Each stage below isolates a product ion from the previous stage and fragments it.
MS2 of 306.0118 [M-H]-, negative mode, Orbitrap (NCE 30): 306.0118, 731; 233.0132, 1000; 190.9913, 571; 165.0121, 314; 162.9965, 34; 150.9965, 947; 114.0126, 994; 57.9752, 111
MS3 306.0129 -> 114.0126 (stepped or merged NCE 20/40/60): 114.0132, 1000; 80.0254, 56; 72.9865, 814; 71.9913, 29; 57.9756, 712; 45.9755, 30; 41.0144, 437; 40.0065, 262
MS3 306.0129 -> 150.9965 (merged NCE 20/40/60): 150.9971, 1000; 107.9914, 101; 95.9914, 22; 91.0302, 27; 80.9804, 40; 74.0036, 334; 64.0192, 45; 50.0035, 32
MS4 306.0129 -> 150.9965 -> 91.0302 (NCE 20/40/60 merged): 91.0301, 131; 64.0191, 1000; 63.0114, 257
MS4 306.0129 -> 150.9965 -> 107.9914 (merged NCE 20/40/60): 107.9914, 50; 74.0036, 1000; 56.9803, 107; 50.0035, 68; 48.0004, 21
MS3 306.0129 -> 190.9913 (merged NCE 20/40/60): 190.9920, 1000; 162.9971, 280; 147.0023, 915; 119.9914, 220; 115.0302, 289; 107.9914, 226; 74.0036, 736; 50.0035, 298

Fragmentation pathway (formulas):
C11H8N5O2S2- -(C8H4N2O2S)-> C3H4N3S-
C11H8N5O2S2- -(C5H5N3OS)-> C6H3N2OS- -(COS)-> C5H3N2-
C11H8N5O2S2- -(C5H5N3OS)-> C6H3N2OS- -(CHNO)-> C5H2NS-
C11H8N5O2S2- -(C3H5N3S)-> C8H3N2O2S-
1. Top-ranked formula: C11H9N5O2S2
2. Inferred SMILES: O=C(Cn1cnc2sccc2c1=O)Nc1nnc(C)s1
